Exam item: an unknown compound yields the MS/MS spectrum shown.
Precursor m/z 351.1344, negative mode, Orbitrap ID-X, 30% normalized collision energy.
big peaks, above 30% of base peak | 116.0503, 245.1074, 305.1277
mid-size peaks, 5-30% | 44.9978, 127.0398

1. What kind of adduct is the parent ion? [M+HCOO]-
2. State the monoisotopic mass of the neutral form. 306.1368
3. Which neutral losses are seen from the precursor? CH2O2 (formic acid from the adduct) to 305.1277
4. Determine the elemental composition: C19H18N2O2
5. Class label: Indoles and derivatives / Indoles
6. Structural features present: alcohol, benzene ring, indole
7. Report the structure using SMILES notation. OCC(O)C(c1c[nH]c2ccccc12)c1c[nH]c2ccccc12
8. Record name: Fusarindole B
